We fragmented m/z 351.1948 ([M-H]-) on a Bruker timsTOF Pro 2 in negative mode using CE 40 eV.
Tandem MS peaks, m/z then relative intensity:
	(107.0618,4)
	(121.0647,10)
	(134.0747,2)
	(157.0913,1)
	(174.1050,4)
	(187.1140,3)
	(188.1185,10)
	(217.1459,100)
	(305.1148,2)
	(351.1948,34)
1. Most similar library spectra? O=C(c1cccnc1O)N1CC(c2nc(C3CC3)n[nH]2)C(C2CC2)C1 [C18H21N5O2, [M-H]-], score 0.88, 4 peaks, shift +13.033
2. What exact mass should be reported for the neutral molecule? 352.2012
3. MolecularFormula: C19H24N6O
4. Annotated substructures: amide, pyrrolidine, pyrazole
5. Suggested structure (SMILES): c1nn(C2CC2)cc1C(=O)N1CC(c2nc(C3CC3)n[nH]2)C(C2CC2)C1
